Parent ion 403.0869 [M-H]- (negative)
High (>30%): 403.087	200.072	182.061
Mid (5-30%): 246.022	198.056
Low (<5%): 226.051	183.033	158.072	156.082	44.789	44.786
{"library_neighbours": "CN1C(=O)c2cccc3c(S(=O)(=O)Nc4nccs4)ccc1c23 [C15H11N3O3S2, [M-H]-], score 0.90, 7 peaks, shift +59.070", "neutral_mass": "404.0943", "formula": "C21H16N4O3S", "precursor_ion": "C21H15N4O3S-", "fragments": "246.022 C12H8NO3S-; 182.061 C12H8NO-", "smiles": "CN1C(=O)c2cccc3c(S(=O)(=O)Nc4cc(-c5ccccc5)[nH]n4)ccc1c23", "instrument": "Orbitrap ID-X", "collision_energy": "NCE 20/45/60 merged"}
